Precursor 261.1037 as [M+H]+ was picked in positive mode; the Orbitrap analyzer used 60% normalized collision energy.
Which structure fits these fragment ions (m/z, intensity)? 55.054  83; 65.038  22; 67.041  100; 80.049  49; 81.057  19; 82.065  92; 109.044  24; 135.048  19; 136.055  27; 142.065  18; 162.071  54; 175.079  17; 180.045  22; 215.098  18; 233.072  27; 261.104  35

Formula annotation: C14H13FN2O2. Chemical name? 5-(4-cyclopropyl-1H-imidazol-1-yl)-2-fluoro-4-methylbenzoic acid. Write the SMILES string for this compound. n1(-c2cc(C(=O)O)c(F)cc2C)cnc(C2CC2)c1.
